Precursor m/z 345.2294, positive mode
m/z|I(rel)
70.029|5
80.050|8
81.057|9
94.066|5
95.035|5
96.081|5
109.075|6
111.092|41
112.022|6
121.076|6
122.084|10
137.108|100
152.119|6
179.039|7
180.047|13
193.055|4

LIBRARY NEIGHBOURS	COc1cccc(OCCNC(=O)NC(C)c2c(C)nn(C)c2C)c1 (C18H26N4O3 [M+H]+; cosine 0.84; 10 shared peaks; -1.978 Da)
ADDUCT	[M+H]+
FORMULA	C19H28N4O2
GROUPS	urea, benzene ring, pyrazole
SMILES	Cc1cccc(OC(C)CNC(=O)NC(C)c2c(C)nn(C)c2C)c1
INSTRUMENT	Bruker timsTOF Pro 2
COLLISION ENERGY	60 eV
CCS	184.2
